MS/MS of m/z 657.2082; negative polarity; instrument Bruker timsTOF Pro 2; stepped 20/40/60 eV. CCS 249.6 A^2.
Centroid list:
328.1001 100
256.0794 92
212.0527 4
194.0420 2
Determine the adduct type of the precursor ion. [2M-H]-
What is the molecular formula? C15H17F2NO5
SMILES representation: C(c1ccc(F)c(F)c1)N(CCC(=O)O)C(=O)C1COCCO1
